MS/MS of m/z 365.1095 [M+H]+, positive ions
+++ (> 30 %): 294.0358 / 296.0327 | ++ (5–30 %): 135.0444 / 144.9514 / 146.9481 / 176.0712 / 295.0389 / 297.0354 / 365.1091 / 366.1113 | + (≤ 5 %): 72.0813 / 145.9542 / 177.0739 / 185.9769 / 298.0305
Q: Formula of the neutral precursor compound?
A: C18H21ClN2O2S
Q: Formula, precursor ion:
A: C18H22ClN2O2S+
Q: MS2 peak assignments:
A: 294.0358 C14H13ClNO2S+; 176.0712 C10H10NO2+; 144.9514 C5H2ClOS+; 72.0813 C4H10N+
Q: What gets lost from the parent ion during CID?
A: C4H9N (pyrrolidine) to 294.0358
Q: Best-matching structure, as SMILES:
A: COc1ccccc1C(CNC(=O)c1ccc(Cl)s1)N1CCCC1
Q: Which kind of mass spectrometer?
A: Bruker timsTOF Pro 2
Q: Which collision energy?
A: 20 eV
Q: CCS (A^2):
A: 183.6
